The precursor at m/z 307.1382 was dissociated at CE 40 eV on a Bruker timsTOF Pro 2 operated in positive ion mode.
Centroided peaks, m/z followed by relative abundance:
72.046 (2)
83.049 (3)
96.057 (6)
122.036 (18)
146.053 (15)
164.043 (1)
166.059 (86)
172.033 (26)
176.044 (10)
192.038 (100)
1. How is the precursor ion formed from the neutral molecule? [M+H]+
2. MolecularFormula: C12H17F3N4O2
3. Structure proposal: CCN(C(=O)C(=O)Nc1ccn(CC(F)(F)F)n1)C(C)C
